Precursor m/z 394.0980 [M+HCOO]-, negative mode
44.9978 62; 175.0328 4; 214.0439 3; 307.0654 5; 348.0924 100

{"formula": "C18H15N5OS", "name": "N-({2-METHYL-6-PHENYLIMIDAZO[2,1-B][1,3,4]THIADIAZOL-5-YL}METHYL)PYRIDINE-3-CARBOXAMIDE", "smiles": "Cc1nn2c(CNC(=O)c3cccnc3)c(-c3ccccc3)nc2s1", "instrument": "Orbitrap ID-X", "collision_energy": "NCE 20"}
